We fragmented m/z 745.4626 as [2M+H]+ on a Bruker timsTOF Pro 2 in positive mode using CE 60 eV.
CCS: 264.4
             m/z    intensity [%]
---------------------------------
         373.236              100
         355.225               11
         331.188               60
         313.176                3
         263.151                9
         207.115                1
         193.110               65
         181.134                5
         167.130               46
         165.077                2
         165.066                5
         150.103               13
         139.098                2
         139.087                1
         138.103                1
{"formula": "C19H28N6O2", "precursor_ion": "C38H57N12O4+", "smiles": "CC(C)n1nccc1C1OCCC1C(=O)NCc1nnc(C2CCC2)n1C"}
